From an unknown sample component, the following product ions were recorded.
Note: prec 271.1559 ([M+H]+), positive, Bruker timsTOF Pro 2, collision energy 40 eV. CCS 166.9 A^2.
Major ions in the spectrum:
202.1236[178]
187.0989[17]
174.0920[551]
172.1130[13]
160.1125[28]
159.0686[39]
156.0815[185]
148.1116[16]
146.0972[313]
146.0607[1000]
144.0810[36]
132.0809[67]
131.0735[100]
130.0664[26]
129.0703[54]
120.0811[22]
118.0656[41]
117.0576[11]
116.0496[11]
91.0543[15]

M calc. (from [M+H]+): 271.1559 - 1.0073 = 270.1486 Da
Formula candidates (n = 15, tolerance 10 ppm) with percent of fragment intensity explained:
C7H20ClFN8 +1.0 ppm, 54%
C15H18N4O +2.1 ppm, 98%
C8H15FN10 +7.8 ppm, 34%
C10H24FN2O3P -8.3 ppm, 32%
Result: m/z 174.0920 explained (C11H12NO+, C15H18N4O); not explained (C7H20ClFN8).
The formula C15H18N4O best accounts for the observed fragments, at +2.1 ppm and RDBE 9.
So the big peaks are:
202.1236 C13H16NO+, loss of C2H3N3
174.0920 C11H12NO+, loss of C4H7N3
156.0815 C11H10N+, loss of C4H9N3O
146.0972 C10H12N+, loss of C5H7N3O
146.0607 C9H8NO+, loss of C6H11N3
132.0809 C9H10N+, loss of C6H9N3O
131.0735 C9H9N+, loss of C6H10N3O
Fragment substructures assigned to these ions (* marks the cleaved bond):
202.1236 *CCC(=O)N1CCCc2cccc(C)c21
174.0920 *C(=O)N1CCCc2cccc(C)c21
146.0972 *N1CCCc2cccc(C)c21
132.0809 *c1cccc2c1N(*)CCC2
These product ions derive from Cc1cccc2c1N(C(=O)CCn1cncn1)CCC2, molecular formula C15H18N4O.
